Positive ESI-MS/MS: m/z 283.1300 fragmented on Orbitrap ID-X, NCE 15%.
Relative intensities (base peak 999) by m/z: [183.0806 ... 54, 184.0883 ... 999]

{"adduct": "[M+H-H2O]+", "formula": "C14H16N6O2", "fragments": "184.0883 C13H12O+; 183.0806 C13H11O+", "smiles": "CC(O)c1ccc(-c2ccc(CNn3nnnc3N)o2)cc1"}
